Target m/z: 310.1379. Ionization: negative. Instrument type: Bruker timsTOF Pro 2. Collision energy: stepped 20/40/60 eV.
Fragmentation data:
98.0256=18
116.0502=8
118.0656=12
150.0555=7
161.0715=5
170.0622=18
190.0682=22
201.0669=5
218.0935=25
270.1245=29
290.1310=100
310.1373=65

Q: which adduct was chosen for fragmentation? [M-H]-. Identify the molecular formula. C15H19F2N3O2. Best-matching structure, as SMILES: CN1C(=O)CC(C(=O)NCCC(C)(F)F)C1c1cccnc1.
